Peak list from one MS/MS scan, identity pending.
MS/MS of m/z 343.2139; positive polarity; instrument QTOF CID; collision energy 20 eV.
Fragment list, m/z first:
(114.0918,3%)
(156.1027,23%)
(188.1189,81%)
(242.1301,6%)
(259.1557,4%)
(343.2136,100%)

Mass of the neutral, [M+H]+ basis: 343.2139 - 1.0073 = 342.2066 Da
There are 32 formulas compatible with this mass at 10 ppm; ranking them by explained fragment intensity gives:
C17H31N2O3P -1.8 ppm, 100%
C18H31ClN2O2 -2.3 ppm, 100%
C19H26N4O2 +3.1 ppm, 100%
C9H24F2N10O2 +4.2 ppm, 100%
Parsimony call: C19H26N4O2 (+3.1 ppm, RDBE 9) beats C17H31N2O3P, which covers the fragments equally but needs more heteroatom kinds.
Identify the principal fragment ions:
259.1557 C14H19N4O+, loss of C5H8O
242.1301 C14H16N3O+, loss of C5H11NO
188.1189 C11H14N3+, loss of C8H13NO2
156.1027 C8H14NO2+, loss of C11H13N3
114.0918 C6H12NO+, loss of C13H15N3O
Fragments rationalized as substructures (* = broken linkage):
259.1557 *NCCC(=O)Nc1cccc(-n2nc(C)cc2C)c1
242.1301 *CCC(=O)Nc1cccc(-n2nc(C)cc2C)c1
188.1189 *Nc1cccc(-n2nc(C)cc2C)c1
156.1027 *C(=O)CCNC(=O)C(C)(C)C
The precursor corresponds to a C19H26N4O2 species with structure Cc1cc(C)n(-c2cccc(NC(=O)CCNC(=O)C(C)(C)C)c2)n1.
